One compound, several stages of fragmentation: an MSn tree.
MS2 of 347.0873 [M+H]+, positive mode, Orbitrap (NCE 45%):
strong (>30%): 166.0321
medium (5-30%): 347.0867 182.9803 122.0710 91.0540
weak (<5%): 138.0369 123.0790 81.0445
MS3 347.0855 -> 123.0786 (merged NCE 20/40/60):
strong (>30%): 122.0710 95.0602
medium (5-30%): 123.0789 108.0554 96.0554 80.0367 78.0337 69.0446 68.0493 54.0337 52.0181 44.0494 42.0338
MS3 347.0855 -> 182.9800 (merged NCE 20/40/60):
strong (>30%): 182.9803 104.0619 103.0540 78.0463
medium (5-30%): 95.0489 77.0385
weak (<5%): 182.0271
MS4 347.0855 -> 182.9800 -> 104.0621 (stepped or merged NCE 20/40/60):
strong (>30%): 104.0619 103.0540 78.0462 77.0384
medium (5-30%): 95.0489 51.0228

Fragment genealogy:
C17H19N2O2S2+ -(C10H14NO)-> C7H5NOS2+
Q: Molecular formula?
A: C17H18N2O2S2
Q: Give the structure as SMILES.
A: COC(=O)c1c(NC(=S)NCc2ccccc2)sc2c1CCC2
